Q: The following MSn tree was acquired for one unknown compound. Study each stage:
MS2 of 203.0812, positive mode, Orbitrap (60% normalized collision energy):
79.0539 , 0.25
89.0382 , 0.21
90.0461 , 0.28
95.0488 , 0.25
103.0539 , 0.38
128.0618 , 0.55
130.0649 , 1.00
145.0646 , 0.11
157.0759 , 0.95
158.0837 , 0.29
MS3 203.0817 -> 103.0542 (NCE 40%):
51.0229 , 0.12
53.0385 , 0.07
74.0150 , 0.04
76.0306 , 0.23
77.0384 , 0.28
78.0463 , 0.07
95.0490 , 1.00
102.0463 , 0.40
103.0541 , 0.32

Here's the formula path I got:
C11H11N2O2+ -(C3H4N2O2)-> C8H7+
In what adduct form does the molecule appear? [M+H]+
Which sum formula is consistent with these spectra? C11H10N2O2
Suggested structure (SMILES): O=C(O)Cc1ccc(-n2cccn2)cc1
